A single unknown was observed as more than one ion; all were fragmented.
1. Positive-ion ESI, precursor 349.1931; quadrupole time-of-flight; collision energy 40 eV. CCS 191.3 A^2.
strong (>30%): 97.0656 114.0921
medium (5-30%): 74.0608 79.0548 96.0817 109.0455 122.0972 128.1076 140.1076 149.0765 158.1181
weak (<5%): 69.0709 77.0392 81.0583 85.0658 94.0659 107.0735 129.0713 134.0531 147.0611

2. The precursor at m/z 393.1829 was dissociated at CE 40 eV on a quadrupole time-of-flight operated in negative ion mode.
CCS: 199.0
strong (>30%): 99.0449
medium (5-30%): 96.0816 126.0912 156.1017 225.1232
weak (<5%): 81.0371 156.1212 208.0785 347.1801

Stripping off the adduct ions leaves 348.1858 from 349.1931 as [M+H]+, 348.1847 from 393.1829 as [M+HCOO]-.
What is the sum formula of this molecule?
C19H25FN2O3
Annotate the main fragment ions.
from the [M+H]+ precursor, 158.1181 C8H16NO2+; 140.1076 C8H14NO+; 114.0921 C6H12NO+; 97.0656 C6H9O+; 74.0608 C3H8NO+
Give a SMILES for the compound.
CC1OCCC12CN(C(=O)NC1CC(c3cccc(F)c3)C1)CCO2
What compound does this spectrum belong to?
1-methyl-N-[(1r,3r)-3-(3-fluorophenyl)cyclobutyl]-2,6-dioxa-9-azaspiro[4.5]decane-9-carboxamide
